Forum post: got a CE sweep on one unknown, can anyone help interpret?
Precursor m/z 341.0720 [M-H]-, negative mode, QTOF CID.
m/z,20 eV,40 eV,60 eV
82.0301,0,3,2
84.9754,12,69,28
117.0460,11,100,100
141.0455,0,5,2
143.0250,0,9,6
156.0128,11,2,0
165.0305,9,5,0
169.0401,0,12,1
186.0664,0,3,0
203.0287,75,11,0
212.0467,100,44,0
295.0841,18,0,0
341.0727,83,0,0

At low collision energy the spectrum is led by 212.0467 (C11H6N3O2-); at high energy, 117.0460 (C7H5N2-) takes over.
For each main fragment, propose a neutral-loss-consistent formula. 295.0841 C15H11N4O3-; 212.0467 C11H6N3O2-; 203.0287 C10H7N2OS-; 156.0128 C6H6NO2S-; 117.0460 C7H5N2-; 84.9754 C3HOS-
MolecularFormula: C16H14N4O3S
What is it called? N-(4-cyanophenyl)-3-(3-methyl-1,2-oxazole-5-carbonyl)-1,3-thiazolidine-4-carboxamide
Predicted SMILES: Cc1cc(C(=O)N2CSCC2C(=O)Nc2ccc(C#N)cc2)on1
